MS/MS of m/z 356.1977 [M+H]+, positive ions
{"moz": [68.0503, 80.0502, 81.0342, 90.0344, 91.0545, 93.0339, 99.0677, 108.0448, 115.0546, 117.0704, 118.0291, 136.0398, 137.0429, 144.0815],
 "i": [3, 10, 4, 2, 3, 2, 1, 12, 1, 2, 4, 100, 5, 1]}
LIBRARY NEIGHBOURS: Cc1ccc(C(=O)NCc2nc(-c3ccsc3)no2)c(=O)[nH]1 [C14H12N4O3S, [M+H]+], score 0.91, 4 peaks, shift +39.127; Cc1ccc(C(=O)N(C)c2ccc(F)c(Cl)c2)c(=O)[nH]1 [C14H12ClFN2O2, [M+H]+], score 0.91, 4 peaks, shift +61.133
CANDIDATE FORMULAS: C14H31Cl2N5O (-0.4 ppm), C20H25N3O3 (+2.3 ppm), C17H29N3O3S (-7.1 ppm); 43 CHNOPSFCl formulas within 10 ppm
FORMULA: C20H25N3O3
FRAGMENTS: 136.0398 C7H6NO2+, 118.0291 C7H4NO+, 108.0448 C6H6NO+, 81.0342 C5H5O+, 80.0502 C5H6N+
SMILES: Cc1cc(=O)[nH]cc1C(=O)N(C)CC1OCCN(C)C1c1ccccc1
INSTRUMENT: Bruker timsTOF Pro 2
COLLISION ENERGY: 60 eV
CCS: 189.2
